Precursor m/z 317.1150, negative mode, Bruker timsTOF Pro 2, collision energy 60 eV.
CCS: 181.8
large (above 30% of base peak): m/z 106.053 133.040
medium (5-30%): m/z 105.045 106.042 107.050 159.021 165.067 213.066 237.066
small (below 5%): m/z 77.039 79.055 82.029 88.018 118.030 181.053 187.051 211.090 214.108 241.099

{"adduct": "[M-H]-", "fragments": "159.021 C8H3N2O2-, 133.040 C7H5N2O-, 107.050 C7H7O-", "formula": "C16H18N2O5", "rdbe": "9", "smiles": "COC(=O)Nc1ccc(NC(=O)C2CC=CCC2C(=O)O)cc1"}
